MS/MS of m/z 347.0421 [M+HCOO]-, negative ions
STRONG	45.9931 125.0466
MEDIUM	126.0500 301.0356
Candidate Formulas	C8H7F5N4O3 (+0.2 ppm), C9H11F4N2O3P (-1.5 ppm), C11H7ClN8O (+2.5 ppm); 36 CHNOPSFCl formulas within 5 ppm
Formula	C8H7F5N4O3
Fragments	301.0356 C8H6F5N4O3-; 125.0466 C4H5N4O-; 45.9931 NO2-
Rdbe	5
Class	Organic nitro compounds
Groups	amide; nitro; imidazole; trifluoromethyl
Name	EF-5
Smiles	O=C(Cn1ccnc1[N+](=O)[O-])NCC(F)(F)C(F)(F)F
Instrument	Orbitrap ID-X
Collision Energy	20% (normalized)
